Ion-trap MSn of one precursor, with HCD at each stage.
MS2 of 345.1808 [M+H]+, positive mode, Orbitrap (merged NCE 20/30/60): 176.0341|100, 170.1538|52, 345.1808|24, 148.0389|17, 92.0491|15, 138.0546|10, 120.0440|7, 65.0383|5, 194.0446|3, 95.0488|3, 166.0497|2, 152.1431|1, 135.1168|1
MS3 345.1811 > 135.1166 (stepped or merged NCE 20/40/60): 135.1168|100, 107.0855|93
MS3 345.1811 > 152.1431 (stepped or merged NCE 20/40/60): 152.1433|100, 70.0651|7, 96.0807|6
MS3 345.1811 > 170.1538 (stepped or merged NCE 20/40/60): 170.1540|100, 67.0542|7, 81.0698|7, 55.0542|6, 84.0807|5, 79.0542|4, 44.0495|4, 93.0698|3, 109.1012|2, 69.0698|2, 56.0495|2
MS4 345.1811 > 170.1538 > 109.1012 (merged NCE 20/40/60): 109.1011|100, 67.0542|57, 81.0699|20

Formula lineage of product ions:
C19H25N2O4+ -(C9H10N2O4)-> C10H15+
C19H25N2O4+ -(C9H7NO4)-> C10H18N+
C19H25N2O4+ -(C9H5NO3)-> C10H20NO+ -(C2H7NO)-> C8H13+
formula: C19H24N2O4
smiles: O=C1COc2cccc(C(=O)N3CCCC(C4CCOCC4)C3)c2N1
